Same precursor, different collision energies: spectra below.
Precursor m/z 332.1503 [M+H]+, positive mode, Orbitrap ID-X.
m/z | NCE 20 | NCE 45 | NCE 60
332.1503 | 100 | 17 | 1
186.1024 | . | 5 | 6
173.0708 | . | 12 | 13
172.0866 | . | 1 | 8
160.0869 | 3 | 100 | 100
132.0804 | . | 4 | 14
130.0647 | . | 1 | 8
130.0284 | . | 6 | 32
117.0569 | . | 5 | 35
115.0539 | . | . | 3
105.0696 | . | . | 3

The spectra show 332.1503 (C19H18N5O+) as the strongest signal at low energy, with 160.0869 (C9H10N3+) taking its place at high energy.
- So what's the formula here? C19H17N5O
- Suggested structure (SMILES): Cc1cc(-c2ccncc2)nn1CCNC(=O)c1cccc(C#N)c1
